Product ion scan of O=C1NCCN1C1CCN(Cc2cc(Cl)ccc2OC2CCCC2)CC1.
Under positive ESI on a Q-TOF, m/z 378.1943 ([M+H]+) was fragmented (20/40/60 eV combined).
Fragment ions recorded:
m/z 77.0402 int 8 id C6H5+, m/z 113.0164 int 8 id C6H6Cl+, m/z 141.0113 int 96 id C7H6ClO+, m/z 170.1298 int 5 id C8H16N3O+, m/z 209.0740 int 3 id C12H14ClO+
m/z 310.1329 int 5 id C15H21ClN3O2+, m/z 378.1965 int 100 id C20H29ClN3O2+
CCS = 191.2
